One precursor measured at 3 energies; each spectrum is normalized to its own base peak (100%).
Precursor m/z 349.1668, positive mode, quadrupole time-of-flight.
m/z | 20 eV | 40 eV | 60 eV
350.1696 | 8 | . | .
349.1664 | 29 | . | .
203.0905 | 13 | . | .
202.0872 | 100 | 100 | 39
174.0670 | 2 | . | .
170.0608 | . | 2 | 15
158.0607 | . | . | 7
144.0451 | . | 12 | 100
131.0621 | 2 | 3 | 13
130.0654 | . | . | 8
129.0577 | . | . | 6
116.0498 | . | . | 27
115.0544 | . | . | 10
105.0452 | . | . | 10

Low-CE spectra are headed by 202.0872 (C12H12NO2+); high-CE spectra are headed by 144.0451 (C9H6NO+).
adduct	[M+H]+
fragments	202.0872 C12H12NO2+; 170.0608 C11H8NO+; 144.0451 C9H6NO+; 131.0621 C8H7N2+; 116.0498 C8H6N+
formula	C20H20N4O2
smiles	c1c(CNC(=O)c2cn(CCOC)c3ccccc23)nc2ccccn12
